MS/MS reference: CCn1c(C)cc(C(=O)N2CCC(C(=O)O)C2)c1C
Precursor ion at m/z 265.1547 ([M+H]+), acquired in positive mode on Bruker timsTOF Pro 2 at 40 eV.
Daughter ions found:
68.0498 = 68 / 69.0341 = 60 / 70.0651 = 413 / 78.0339 = 38 / 79.0535 = 21 / 82.0296 = 23 / 96.0450 = 111 / 98.0605 = 66 / 114.0554 = 60 / 122.0603 = 236 / 122.0965 = 27 / 124.0394 = 93 / 142.0500 = 88 / 150.0918 = 1000
